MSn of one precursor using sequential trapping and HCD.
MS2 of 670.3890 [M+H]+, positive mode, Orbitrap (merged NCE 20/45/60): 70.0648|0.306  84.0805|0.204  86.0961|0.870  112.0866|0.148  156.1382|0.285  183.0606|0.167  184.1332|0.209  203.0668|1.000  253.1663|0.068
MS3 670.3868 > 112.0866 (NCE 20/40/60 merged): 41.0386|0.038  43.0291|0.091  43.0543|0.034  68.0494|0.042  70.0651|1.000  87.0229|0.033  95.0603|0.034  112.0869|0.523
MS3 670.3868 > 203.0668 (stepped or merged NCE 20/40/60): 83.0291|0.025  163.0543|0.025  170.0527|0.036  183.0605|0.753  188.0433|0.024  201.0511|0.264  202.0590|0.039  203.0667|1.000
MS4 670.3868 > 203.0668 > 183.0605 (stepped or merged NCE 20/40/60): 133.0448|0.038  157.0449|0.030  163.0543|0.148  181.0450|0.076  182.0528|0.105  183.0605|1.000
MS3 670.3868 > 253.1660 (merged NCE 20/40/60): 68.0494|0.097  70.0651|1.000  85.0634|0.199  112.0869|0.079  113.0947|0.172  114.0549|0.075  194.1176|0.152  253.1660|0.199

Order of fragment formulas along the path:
C35H50F2N7O4+ -(C30H40F2N4O4)-> C5H10N3+
C35H50F2N7O4+ -(C22H41N7O4)-> C13H9F2+ -(FH)-> C13H8F+
C35H50F2N7O4+ -(C23H29F2N3O2)-> C12H21N4O2+
{"formula": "C35H49F2N7O4", "smiles": "C1(NC(=O)C(CCCN=C(N)N)NC(=O)C(CC)(CC)NC(=O)C(C)C)(C(=O)NC(c2ccc(F)cc2)c2ccc(F)cc2)CCCC1"}
